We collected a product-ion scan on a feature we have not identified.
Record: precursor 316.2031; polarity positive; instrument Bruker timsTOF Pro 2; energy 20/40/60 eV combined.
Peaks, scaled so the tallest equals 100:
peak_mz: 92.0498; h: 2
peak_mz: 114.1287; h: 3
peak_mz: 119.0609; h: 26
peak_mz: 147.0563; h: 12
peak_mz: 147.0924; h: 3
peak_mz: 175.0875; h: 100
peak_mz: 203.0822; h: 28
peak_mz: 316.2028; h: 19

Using [M+H]+, the arithmetic 316.2031 - 1.0073 gives 315.1958 Da for M.
Note: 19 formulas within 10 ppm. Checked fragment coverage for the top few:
C11H25N9S +1.5 ppm, 36%
C9H27FN7O2P +3.3 ppm, 75%
C18H25N3O2 +3.6 ppm, 100%
C8H23F2N9O2 +4.9 ppm, 77%
C13H26ClN7 +6.4 ppm, 83%
The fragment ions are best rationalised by C18H25N3O2 (delta +3.6 ppm, RDBE 8).
Interpretation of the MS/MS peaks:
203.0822 C11H11N2O2+, loss of C7H15N
175.0875 C10H11N2O+, loss of C8H15NO
147.0563 C8H7N2O+, loss of C10H19NO
119.0609 C7H7N2+, loss of C11H19NO2
114.1287 C7H16N+, loss of C11H10N2O2
Pieces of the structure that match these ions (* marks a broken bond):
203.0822 *C(=O)Cn1c(=O)n(CC)c2ccccc21
175.0875 *Cn1c(=O)n(CC)c2ccccc21
114.1287 *N1CCCC1C(C)C
The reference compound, CCn1c(=O)n(CC(=O)N2CCCC2C(C)C)c2ccccc21, has the formula C18H25N3O2.
